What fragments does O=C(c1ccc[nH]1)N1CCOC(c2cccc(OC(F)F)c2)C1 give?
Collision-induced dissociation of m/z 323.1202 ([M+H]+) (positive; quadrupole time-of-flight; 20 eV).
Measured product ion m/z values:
72.0453; 3 / 94.0290; 18 / 98.0405; 3 / 138.0553; 3 / 190.0871; 3 / 230.0992; 100 / 236.0888; 19 / 255.1126; 3 / 283.1086; 6 / 305.1107; 4 / 323.1206; 36
Ion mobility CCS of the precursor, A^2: 165.4
